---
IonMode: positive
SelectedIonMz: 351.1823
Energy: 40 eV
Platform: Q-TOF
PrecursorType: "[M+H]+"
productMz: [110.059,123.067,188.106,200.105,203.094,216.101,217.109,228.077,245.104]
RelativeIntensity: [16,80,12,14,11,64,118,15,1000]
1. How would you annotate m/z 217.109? C11H13N4O+
2. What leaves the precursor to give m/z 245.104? C8H10
3. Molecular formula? C20H22N4O2
4. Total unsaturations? 12
5. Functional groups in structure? methoxy; aniline nitrogen; benzene ring; pyrimidine
6. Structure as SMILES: COc1cc(Cc2cnc(N)nc2N)ccc1OCc1ccc(C)cc1
